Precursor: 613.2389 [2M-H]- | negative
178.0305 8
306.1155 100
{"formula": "C16H18FNO4", "precursor_ion": "C32H35F2N2O8-", "rdbe": "8", "smiles": "CCC(CC)(CNC(=O)c1cc2cccc(F)c2o1)C(=O)O", "instrument": "Bruker timsTOF Pro 2", "collision_energy": "stepped 20/40/60 eV", "ccs": "228.0"}
